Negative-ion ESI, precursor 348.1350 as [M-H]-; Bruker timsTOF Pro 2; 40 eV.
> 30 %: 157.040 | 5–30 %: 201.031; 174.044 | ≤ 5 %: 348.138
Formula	C20H19N3O3
Smiles	CC1c2ccccc2CCN1C(=O)Cn1c(=O)[nH]c2ccccc2c1=O
